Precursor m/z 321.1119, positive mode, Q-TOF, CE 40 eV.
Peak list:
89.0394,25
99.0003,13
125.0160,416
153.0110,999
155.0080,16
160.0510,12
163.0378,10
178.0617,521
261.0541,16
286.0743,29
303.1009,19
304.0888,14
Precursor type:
[M+H]+
Composition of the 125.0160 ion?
C7H6Cl+
State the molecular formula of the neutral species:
C15H17ClN4O2
How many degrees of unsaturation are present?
9
Best-matching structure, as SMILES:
Cc1cc(Cl)ccc1C(=O)Nc1c(C(C)C)n[nH]c1C(N)=O
Give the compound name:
4-(4-chloro-2-methylbenzamido)-3-(propan-2-yl)-1H-pyrazole-5-carboxamide
